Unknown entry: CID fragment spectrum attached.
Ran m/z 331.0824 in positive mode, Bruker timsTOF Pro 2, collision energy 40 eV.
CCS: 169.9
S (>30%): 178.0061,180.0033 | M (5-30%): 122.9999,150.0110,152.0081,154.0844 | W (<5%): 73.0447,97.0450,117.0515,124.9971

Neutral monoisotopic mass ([M+H]+): 331.0824 - 1.0073 = 330.0751 Da
Against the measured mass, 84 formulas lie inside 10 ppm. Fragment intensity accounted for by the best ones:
C9H12FN8O3P -0.8 ppm, 100%
C15H14ClF3N2O +1.4 ppm, 100%
C14H14F3N2O2P +1.9 ppm, 100%
C13H13F3N4OS -3.3 ppm, 100%
C13H10F4N4O2 +3.4 ppm, 100%
Tie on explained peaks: C15H14ClF3N2O vs C13H10F4N4O2. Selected C15H14ClF3N2O at +1.4 ppm, RDBE 8.
Assigned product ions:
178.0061 C9H5ClNO+, loss of C6H10F3N
154.0844 C6H11F3N+, loss of C9H4ClNO
150.0110 C8H5ClN+, loss of C7H10F3NO
117.0515 C6H7F2+, loss of C9H8ClFN2O
97.0450 C6H6F+, loss of C9H9ClF2N2O
73.0447 C4H6F+, loss of C11H9ClF2N2O
Substructures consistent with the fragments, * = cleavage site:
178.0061 *C(=O)c1[nH]c2ccccc2c1Cl
154.0844 *N1CC(CCC(F)(F)F)C1
150.0110 *c1[nH]c2ccccc2c1Cl
Spectrum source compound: O=C(c1[nH]c2ccccc2c1Cl)N1CC(CCC(F)(F)F)C1, C15H14ClF3N2O.
